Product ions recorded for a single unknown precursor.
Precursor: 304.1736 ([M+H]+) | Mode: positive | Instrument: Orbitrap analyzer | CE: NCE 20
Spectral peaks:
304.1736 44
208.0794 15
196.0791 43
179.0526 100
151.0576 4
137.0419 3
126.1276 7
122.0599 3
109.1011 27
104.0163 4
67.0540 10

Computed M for [M+H]+: 304.1736 - 1.0073 = 303.1663
6 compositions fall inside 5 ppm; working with C18H25NOS (+2.1 ppm; RDBE 7).
Formulas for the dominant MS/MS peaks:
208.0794 C11H14NOS+, loss of C7H12
196.0791 C10H14NOS+, loss of C8H12
179.0526 C10H11OS+, loss of C8H15N
151.0576 C9H11S+, loss of C9H15NO
126.1276 C8H16N+, loss of C10H10OS
109.1011 C8H13+, loss of C10H13NOS
67.0540 C5H7+, loss of C13H19NOS
Assign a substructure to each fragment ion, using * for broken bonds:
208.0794 *CNC(=O)CCSc1ccc(C)cc1
196.0791 *NC(=O)CCSc1ccc(C)cc1
179.0526 *C(=O)CCSc1ccc(C)cc1
151.0576 *CCSc1ccc(C)cc1
The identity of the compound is Cc1ccc(SCCC(=O)NCCC2=CCCCC2)cc1, formula C18H25NOS.
